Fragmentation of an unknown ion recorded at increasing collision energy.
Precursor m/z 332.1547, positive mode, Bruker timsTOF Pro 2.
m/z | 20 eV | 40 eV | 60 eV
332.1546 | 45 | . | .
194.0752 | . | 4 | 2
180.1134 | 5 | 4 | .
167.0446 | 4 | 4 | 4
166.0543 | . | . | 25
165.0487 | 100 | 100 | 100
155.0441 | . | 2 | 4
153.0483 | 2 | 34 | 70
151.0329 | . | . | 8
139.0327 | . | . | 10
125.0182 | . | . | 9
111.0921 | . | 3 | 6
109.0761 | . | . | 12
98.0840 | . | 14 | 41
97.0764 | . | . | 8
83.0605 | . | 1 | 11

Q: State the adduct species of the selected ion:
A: [M+H]+
Q: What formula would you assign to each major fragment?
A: 165.0487 C8H9N2S+; 153.0483 C7H9N2S+; 139.0327 C6H7N2S+; 109.0761 C6H9N2+; 98.0840 C5H10N2+; 83.0605 C4H7N2+
Q: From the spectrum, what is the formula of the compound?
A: C16H21N5OS
Q: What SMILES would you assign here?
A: Cc1cn2c(CN3CCN(Cc4ccon4)CC3)c(C)nc2s1
